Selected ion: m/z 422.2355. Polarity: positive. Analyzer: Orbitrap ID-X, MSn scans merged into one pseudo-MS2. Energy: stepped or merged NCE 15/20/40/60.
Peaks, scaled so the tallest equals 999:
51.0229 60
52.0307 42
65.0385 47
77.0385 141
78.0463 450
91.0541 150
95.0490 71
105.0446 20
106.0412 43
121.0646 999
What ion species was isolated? [M+H]+
Which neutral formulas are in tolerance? C23H35NO4S (-1.1 ppm), C13H31ClF3N9O (-2.4 ppm), C25H37Cl2N (-4.9 ppm); 37 CHNOPSFCl formulas within 5 ppm
What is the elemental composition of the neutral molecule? C23H35NO4S
Assigned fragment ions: 121.0646 C8H9O+, 106.0412 C7H6O+, 95.0490 C6H7O+, 91.0541 C7H7+, 78.0463 C6H6+, 77.0385 C6H5+, 65.0385 C5H5+, 51.0229 C4H3+
Proposed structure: N(Cc1ccc(OC)cc1)(C(=O)C1CCC(CCCC)CC1)C1CCS(=O)(=O)C1
